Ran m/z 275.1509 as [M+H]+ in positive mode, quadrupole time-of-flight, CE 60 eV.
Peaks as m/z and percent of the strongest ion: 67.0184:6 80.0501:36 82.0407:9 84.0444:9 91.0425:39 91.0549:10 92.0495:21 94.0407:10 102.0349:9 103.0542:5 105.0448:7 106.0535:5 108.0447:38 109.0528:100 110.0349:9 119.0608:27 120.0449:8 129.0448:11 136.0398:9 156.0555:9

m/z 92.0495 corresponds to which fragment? C6H6N+
Determine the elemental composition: C14H18N4O2
In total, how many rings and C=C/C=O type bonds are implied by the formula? 8
Annotation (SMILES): Cc1cc(C(=O)Nc2cnn(C(C)(C)C)c2)cc(O)n1
